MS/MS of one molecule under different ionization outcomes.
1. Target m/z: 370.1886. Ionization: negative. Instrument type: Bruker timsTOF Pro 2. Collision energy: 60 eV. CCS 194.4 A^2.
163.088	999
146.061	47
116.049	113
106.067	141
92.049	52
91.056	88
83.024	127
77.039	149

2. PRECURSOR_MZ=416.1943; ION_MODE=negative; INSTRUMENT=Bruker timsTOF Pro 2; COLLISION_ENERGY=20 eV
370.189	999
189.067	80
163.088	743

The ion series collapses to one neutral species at 371.1959 from 370.1886 as [M-H]-; 371.1961 from 416.1943 as [M+HCOO]-.
formula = C19H25N5O3
fragments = from the [M-H]- precursor, 163.088 C9H11N2O-, 116.049 C8H6N-, 106.067 C7H8N-, 83.024 C3H3N2O-, 77.039 C6H5-
smiles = Cn1nccc1C1CC(NC(=O)NCC(=O)NCc2ccccc2)CCO1
